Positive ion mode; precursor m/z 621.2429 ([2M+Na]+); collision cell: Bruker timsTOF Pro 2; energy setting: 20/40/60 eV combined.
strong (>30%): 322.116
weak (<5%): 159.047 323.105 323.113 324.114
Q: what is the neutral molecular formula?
C16H17N3O3
